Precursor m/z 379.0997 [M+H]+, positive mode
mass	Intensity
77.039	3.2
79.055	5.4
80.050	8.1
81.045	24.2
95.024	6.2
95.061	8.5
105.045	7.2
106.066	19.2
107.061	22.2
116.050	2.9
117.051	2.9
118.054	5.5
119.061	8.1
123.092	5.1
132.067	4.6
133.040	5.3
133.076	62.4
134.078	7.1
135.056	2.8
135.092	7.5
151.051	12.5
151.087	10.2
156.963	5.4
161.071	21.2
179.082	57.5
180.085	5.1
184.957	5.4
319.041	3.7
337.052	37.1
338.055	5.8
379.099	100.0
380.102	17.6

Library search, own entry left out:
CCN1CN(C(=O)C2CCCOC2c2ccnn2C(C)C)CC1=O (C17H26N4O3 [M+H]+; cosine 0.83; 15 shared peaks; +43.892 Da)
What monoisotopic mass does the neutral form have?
378.0917
Give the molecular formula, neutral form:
C17H19ClN4O2S
Tentative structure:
CC(C)n1nccc1C1OCCCC1c1nc(-c2ccsc2Cl)no1
MS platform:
Bruker timsTOF Pro 2
Energy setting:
stepped 20/40/60 eV
Collision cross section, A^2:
184.8
